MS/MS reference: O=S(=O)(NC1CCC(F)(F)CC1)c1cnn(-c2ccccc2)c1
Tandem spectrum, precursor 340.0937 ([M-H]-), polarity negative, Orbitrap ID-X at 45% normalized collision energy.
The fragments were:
x <- c(50.0033, 92.0504, 141.0457, 143.0614)
height <- c(46, 53, 51, 1000)
